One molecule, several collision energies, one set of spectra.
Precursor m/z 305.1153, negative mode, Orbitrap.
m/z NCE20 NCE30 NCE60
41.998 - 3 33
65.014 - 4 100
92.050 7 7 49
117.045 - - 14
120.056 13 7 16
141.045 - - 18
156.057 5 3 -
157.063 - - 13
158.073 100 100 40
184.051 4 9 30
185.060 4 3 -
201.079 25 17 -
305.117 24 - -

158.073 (C9H8N3-) is most intense at low collision energy but is overtaken by 65.014 (C3HN2-) at high collision energy.
What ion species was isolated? [M-H]-
Elemental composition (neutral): C16H14N6O
SMILES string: c1ccccc1-n1ncc(C(=O)NN=Cc2cccnc2)c1N
